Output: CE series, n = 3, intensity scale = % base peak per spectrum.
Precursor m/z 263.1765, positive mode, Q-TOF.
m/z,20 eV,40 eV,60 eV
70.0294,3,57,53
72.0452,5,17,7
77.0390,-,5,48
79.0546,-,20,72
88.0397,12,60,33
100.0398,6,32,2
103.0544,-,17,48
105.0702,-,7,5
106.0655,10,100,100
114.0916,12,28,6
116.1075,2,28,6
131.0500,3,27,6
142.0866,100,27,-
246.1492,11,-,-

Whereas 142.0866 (C7H12NO2+) is the most intense fragment under gentle conditions, 106.0655 (C7H8N+) prevails under harsh ones.
Note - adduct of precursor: [M+H]+. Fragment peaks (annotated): 246.1492 C15H20NO2+, 142.0866 C7H12NO2+, 131.0500 C9H7O+, 116.1075 C6H14NO+, 114.0916 C6H12NO+, 106.0655 C7H8N+, 103.0544 C8H7+, 100.0398 C4H6NO2+. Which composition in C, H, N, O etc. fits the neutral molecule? C15H22N2O2. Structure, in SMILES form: CCC1COCCN1C(=O)CC(N)c1ccccc1.
